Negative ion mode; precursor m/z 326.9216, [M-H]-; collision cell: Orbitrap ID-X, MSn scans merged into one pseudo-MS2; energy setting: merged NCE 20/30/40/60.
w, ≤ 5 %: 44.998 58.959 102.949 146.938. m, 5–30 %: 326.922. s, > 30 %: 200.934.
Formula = C12H6Cl2N2OS2
Smiles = O=C(Nc1nccs1)c1sc2cc(Cl)ccc2c1Cl
Name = 3,6-dichloro-N-(thiazol-2-yl)benzo[b]thiophene-2-carboxamide
